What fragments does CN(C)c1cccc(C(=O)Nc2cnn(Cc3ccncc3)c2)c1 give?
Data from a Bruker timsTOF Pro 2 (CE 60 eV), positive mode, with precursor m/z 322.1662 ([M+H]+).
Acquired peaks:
77.0390 [56%] = C6H5+
79.0544 [39%] = C6H7+
80.0496 [34%] = C5H6N+
91.0545 [30%] = C7H7+
92.0497 [31%] = C6H6N+
93.0573 [63%] = C6H7N+
103.0545 [14%] = C8H7+
104.0499 [22%] = C7H6N+
105.0575 [50%] = C7H7N+
106.0646 [29%] = C7H8N+
118.0651 [13%] = C8H8N+
120.0812 [100%] = C8H10N+
Collision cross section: 193.9
